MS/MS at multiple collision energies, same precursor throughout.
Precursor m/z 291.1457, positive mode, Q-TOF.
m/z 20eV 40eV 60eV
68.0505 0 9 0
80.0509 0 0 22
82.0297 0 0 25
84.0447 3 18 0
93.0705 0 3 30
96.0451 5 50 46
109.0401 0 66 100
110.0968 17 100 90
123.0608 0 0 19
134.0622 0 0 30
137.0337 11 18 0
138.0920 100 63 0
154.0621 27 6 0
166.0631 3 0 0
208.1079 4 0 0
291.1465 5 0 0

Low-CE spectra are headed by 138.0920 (C8H12NO+); high-CE spectra are headed by 109.0401 (C5H5N2O+).
- Give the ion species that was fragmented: [M+H]+
- Major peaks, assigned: 154.0621 C6H8N3O2+, 138.0920 C8H12NO+, 137.0337 C6H5N2O2+, 134.0622 C8H8NO+, 110.0968 C7H12N+, 109.0401 C5H5N2O+, 96.0451 C5H6NO+, 93.0705 C7H9+
- Based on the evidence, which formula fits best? C14H18N4O3
- Tentative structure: COc1cnc(C(=O)NC2CC(=O)N(C3CC3C)C2)nc1
